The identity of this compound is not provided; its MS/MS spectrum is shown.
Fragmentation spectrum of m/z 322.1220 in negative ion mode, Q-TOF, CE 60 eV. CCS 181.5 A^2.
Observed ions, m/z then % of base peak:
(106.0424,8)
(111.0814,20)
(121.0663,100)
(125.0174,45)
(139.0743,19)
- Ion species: [M-H]-
- Neutral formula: C17H22ClNO3
- What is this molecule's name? 4-chloro-N-{[1-(hydroxymethyl)-2-oxabicyclo[2.2.2]octan-4-yl]methyl}-2-methylbenzamide
- SMILES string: Cc1cc(Cl)ccc1C(=O)NCC12CCC(CO)(CC1)OC2
